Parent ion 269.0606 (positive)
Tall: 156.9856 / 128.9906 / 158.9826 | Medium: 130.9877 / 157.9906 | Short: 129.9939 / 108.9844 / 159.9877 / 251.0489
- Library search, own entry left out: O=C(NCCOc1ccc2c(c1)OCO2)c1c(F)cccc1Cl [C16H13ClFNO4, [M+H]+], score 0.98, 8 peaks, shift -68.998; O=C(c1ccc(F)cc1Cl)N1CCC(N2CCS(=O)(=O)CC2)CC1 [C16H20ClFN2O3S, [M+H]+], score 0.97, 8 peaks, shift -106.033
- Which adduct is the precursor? [M+H]+
- Formula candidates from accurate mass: C9H17O5PS (-0.4 ppm), C11H10ClFN4O (+2.3 ppm), C11H18ClFS2 (+4.0 ppm); 39 CHNOPSFCl formulas within 10 ppm
- Candidate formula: C11H10ClFN4O
- Proposed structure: Cc1nc(NC(=O)c2ccc(F)c(Cl)c2)n(C)n1
- MS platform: Bruker timsTOF Pro 2
- Energy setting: 40 eV
- CCS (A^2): 157.9
